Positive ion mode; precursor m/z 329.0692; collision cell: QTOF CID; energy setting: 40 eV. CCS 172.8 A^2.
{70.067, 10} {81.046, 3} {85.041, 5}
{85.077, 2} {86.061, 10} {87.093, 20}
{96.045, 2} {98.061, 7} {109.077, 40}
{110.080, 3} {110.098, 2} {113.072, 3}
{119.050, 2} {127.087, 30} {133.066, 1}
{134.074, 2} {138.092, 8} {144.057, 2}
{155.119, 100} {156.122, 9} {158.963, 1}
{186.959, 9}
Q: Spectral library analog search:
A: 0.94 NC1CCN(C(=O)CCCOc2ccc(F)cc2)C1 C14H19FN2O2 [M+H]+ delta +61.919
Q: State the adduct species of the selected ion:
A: [M+H]+
Q: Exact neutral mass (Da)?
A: 328.0630
Q: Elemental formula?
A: C15H12N4O3S
Q: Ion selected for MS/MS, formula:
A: C15H13N4O3S+
Q: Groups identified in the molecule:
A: ester; amide; methoxy; benzene ring; thiophene
Q: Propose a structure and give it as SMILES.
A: COC(=O)c1ccc(C(=O)Nc2nnc(-c3cccs3)[nH]2)cc1
